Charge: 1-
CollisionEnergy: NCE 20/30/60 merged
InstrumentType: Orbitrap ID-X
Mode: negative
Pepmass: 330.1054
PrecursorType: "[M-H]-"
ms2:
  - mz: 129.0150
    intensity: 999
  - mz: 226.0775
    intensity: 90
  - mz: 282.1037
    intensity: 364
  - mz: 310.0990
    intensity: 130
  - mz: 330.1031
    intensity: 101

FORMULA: C17H15F2N3O2
SMILES: CCn1c(NC(=O)COc2ccc(F)cc2F)nc2ccccc21
